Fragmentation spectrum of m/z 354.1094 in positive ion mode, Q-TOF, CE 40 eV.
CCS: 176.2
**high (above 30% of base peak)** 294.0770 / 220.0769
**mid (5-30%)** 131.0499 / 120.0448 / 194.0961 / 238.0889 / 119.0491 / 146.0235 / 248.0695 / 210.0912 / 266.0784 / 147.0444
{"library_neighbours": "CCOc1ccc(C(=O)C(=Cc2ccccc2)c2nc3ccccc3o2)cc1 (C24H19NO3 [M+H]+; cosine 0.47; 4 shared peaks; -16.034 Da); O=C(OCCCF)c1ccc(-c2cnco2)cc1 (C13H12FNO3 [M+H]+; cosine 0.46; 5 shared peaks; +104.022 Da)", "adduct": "[M+H]+", "formula": "C18H15N3O5", "precursor_ion": "C18H16N3O5+", "fragments": "294.0770 C17H12NO4+; 220.0769 C15H10NO+; 131.0499 C9H7O+", "name": "N-{3-[(carbamoylamino)carbonyl]phenyl}-1-oxo-3,4-dihydro-1H-2-benzopyran-3-carboxamide", "smiles": "NC(=O)NC(=O)c1cccc(NC(=O)C2Cc3ccccc3C(=O)O2)c1"}
